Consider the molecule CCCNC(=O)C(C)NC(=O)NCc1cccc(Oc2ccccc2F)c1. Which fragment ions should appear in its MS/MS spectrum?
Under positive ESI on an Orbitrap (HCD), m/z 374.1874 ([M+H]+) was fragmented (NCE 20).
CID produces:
- 44.049,134 "C2H6N+"
- 60.081,63 "C3H10N+"
- 131.118,999 "C6H15N2O+"
- 315.114,38 "C17H16FN2O3+"
